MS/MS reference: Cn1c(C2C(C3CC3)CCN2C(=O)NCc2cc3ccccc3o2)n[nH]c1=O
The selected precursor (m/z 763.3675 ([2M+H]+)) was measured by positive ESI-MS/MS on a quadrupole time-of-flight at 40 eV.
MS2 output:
strong [30-100%]: 382.1875 [C20H24N5O3+], 209.1402 [C10H17N4O+], 131.0495 [C9H7O+] | medium [5-30%]: 365.1615 [C20H21N4O3+], 339.1823, 235.1198 [C11H15N4O2+], 110.0968 [C7H12N+] | weak [0-5%]: 264.1459 [C12H18N5O2+]
CCS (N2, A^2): 256.5
